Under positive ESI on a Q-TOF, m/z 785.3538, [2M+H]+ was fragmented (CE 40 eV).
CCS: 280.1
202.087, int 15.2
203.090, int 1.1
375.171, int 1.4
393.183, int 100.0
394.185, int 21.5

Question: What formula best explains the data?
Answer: C23H24N2O4
Question: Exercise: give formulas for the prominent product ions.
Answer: 393.183 C23H25N2O4+, 202.087 C12H12NO2+
Question: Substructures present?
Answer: carboxylic acid; amide; benzene ring; pyrrolidine
Question: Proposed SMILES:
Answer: CCC(=O)N1CCc2cc(C(=O)N3CC(C(=O)O)C(c4ccccc4)C3)ccc21
